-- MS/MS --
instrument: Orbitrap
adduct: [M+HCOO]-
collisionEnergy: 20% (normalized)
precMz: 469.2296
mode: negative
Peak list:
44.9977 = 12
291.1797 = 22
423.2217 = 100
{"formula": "C19H36O10", "name": "(2R,3R,4S,5S,6R)-2-octoxy-6-[[(2S,3R,4S,5R)-3,4,5-trihydroxyoxan-2-yl]oxymethyl]oxane-3,4,5-triol", "smiles": "CCCCCCCCOC1OC(COC2OCC(O)C(O)C2O)C(O)C(O)C1O"}
